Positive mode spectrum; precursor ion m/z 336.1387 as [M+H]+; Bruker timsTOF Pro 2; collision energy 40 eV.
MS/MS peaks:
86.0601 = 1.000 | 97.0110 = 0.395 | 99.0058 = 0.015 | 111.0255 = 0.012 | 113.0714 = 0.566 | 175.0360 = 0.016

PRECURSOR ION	C16H22N3O3S+
FRAGMENTS	113.0714 C5H9N2O+, 97.0110 C5H5S+, 86.0601 C4H8NO+
FORMULA	C16H21N3O3S
RDBE	8
SMILES	CC(C)c1nnc(C2COCCN2C(=O)CCc2cccs2)o1
